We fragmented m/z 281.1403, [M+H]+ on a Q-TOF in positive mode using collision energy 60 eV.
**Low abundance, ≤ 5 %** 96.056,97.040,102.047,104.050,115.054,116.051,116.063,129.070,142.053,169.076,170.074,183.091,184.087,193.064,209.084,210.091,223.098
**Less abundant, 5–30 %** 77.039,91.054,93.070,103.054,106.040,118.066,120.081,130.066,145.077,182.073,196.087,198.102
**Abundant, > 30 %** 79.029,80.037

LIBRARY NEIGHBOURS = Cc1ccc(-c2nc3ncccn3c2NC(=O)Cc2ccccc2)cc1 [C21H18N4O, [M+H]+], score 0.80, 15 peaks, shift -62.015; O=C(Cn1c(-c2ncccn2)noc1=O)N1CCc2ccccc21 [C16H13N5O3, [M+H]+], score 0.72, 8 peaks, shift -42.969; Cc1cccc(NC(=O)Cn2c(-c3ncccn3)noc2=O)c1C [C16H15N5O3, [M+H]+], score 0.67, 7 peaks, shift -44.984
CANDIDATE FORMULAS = C13H25FOS2 (-0.2 ppm), C8H18ClFN8 (+1.2 ppm), C16H16N4O (+2.2 ppm), C8H17F5N4O (+2.8 ppm), C11H22FN2O3P (-7.8 ppm); 19 CHNOPSFCl formulas within 10 ppm
FORMULA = C16H16N4O
FRAGMENTS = 223.098 C13H11N4+, 209.084 C12H9N4+, 196.087 C12H10N3+, 93.070 C7H9+, 91.054 C7H7+, 77.039 C6H5+
SMILES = CCC(=O)Nc1c(-c2ccc(C)cc2)nc2ncccn12
